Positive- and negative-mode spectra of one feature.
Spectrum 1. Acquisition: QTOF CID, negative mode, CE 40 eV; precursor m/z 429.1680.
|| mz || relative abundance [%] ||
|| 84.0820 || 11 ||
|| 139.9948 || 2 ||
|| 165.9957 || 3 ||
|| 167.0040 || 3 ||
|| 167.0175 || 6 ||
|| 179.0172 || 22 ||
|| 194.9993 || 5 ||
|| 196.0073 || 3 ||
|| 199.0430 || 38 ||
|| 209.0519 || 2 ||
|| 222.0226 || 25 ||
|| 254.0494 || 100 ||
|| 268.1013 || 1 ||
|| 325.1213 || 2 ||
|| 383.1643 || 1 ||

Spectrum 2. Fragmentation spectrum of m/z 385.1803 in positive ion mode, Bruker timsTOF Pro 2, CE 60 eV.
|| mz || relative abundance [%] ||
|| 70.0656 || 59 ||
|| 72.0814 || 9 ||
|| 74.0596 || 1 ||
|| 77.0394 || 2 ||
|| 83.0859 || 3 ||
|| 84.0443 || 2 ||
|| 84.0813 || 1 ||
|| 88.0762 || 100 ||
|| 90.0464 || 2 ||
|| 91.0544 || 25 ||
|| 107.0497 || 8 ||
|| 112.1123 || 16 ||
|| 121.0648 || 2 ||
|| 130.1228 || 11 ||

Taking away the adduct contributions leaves 384.1698 from 429.1680 as [M+HCOO]-, 384.1730 from 385.1803 as [M+H]+.
Formula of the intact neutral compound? C18H28N2O5S
MS2 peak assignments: from the [M+HCOO]- precursor, 254.0494 C11H12NO4S-, 222.0226 C10H8NO3S-, 199.0430 C9H11O3S-, 179.0172 C9H7O2S-, 84.0820 C5H10N-
Structure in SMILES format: COCCS(=O)(=O)c1ccc(CNC(=O)N2CCC(C)OC(C)C2)cc1
